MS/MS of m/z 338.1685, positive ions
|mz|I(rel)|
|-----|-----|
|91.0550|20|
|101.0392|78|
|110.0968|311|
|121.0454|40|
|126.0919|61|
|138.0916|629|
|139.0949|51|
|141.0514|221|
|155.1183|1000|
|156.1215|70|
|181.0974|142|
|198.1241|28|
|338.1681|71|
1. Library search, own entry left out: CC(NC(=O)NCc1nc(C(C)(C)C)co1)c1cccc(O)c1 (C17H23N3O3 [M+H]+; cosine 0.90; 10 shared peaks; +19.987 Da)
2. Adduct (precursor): [M+H]+
3. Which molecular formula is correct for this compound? C17H21F2N3O2
4. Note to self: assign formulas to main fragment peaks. 181.0974 C9H13N2O2+, 155.1183 C8H15N2O+, 141.0514 C8H7F2+, 138.0916 C8H12NO+, 126.0919 C7H12NO+, 121.0454 C8H6F+, 110.0968 C7H12N+
5. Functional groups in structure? urea; benzene ring; aryl fluoride
6. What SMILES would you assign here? CC(C)(C)c1coc(CNC(=O)NC(C)c2cccc(F)c2F)n1
7. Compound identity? 3-[(4-tert-butyl-1,3-oxazol-2-yl)methyl]-1-[1-(2,3-difluorophenyl)ethyl]urea
8. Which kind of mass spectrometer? Bruker timsTOF Pro 2
9. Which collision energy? stepped 20/40/60 eV
